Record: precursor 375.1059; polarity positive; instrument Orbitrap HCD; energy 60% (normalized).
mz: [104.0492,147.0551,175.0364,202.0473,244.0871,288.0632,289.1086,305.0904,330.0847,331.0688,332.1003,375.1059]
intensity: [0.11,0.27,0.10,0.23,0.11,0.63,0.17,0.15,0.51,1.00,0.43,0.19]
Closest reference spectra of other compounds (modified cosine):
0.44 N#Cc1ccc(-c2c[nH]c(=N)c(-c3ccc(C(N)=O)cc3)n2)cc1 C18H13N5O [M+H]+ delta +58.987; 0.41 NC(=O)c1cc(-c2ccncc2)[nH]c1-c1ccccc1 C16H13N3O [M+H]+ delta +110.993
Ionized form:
[M+H]+
Candidate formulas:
C18H13F3N4O2 (-1.2 ppm), C12H23FN2O6S2 (+1.2 ppm), C13H16F2N6O3S (+3.6 ppm); 74 CHNOPSFCl formulas within 5 ppm
From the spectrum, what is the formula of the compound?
C18H13F3N4O2
For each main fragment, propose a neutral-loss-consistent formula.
332.1003 C17H13F3N3O+, 330.0847 C17H11F3N3O+, 289.1086 C17H13N4O+
Which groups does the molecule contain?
amide; aniline nitrogen; benzene ring; pyrimidine; trifluoromethyl
Q: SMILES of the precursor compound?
NC(=O)c1cccc(-c2cc(Nc3ccc(OC(F)(F)F)cc3)ncn2)c1
Which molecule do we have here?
GNF-2
